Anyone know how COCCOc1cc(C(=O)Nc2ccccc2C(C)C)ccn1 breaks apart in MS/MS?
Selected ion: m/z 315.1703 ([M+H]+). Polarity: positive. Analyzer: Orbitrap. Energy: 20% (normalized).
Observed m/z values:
mz,intensity,formula
257.129,100,C15H17N2O2+
315.171,45,C18H23N2O3+
59.049,29,C3H7O+
215.082,17,C12H11N2O2+
283.145,17,C17H19N2O2+
212.118,3,
273.124,3,C15H17N2O3+
